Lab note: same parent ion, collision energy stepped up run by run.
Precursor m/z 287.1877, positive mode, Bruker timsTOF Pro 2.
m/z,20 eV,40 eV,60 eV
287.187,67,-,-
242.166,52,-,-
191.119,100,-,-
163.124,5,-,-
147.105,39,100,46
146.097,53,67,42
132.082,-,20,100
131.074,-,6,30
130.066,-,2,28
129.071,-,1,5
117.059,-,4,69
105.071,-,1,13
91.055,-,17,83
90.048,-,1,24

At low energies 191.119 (C11H15N2O+) dominates the spectrum; 132.082 (C9H10N+) does so at high energies.
Q: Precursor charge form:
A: [M+H]+
Q: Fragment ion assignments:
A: 242.166 C15H20N3+; 191.119 C11H15N2O+; 147.105 C10H13N+; 146.097 C10H12N+; 132.082 C9H10N+; 131.074 C9H9N+; 130.066 C9H8N+; 91.055 C7H7+
Q: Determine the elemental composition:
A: C16H22N4O
Q: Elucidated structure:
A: CCC(Nc1cccc(Cn2nc(C)cc2C)c1)C(N)=O
